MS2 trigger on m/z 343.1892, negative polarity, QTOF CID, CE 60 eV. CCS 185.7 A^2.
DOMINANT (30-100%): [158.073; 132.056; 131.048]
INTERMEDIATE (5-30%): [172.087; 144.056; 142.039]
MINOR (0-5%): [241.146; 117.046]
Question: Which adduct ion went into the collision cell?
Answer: [M-H]-
Question: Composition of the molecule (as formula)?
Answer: C17H24N6O2
Question: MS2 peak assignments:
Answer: 172.087 C10H10N3-, 158.073 C9H8N3-, 144.056 C8H6N3-, 142.039 C8H4N3-, 132.056 C7H6N3-, 117.046 C7H5N2-
Question: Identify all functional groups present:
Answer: amide, imide, tertiary amine, urea, benzene ring, imidazole
Question: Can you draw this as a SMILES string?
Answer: CNC(=O)NC(=O)C(C)N1CCCN(c2nc3ccccc3[nH]2)CC1
Question: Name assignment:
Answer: 1-{2-[4-(1H-1,3-benzodiazol-2-yl)-1,4-diazepan-1-yl]propanoyl}-3-methylurea
